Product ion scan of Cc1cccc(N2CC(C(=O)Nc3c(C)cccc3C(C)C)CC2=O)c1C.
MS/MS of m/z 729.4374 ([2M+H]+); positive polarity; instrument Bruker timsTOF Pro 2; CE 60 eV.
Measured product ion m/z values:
**30-100%** 134.0968
**5-30%** 190.0868	232.1339	365.2232
**0-5%** 188.1069	216.1022	323.1768
Collision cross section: 268.2
